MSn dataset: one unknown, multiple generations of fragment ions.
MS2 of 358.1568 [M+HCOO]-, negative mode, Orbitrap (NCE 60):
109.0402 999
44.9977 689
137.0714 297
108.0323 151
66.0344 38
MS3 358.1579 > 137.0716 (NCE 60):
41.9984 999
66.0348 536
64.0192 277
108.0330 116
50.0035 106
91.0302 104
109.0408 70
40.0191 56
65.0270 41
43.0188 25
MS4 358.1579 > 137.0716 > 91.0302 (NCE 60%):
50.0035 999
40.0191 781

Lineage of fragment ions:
C16H22F2N3O4- -(C9H13F2NO3)-> C7H9N2O- -(C2H6O)-> C5H3N2-
What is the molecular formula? C15H21F2N3O2
Report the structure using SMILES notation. CCOc1cccc(NC(=O)NC2(C)CCC(F)(F)CC2)n1
